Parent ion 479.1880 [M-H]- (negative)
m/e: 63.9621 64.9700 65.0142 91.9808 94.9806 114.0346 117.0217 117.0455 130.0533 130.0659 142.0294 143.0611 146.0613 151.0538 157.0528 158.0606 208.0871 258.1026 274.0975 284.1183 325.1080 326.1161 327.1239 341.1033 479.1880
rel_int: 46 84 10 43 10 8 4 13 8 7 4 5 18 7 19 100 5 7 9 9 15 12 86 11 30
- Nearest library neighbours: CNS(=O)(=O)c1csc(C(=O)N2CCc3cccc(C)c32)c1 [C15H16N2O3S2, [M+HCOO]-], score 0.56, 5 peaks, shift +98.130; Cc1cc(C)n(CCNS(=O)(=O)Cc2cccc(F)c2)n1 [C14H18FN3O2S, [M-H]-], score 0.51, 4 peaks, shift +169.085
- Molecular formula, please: C24H28N6O3S
- Any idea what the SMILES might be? Cc1cc2cc(Oc3ccnc(Nc4cccc(CS(=O)(=O)NCCN(C)C)c4)n3)ccc2[nH]1
- Any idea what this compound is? Sulfatinib
- MS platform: Orbitrap ID-X, MSn scans merged into one pseudo-MS2
- CE: merged NCE 20/30/40/60
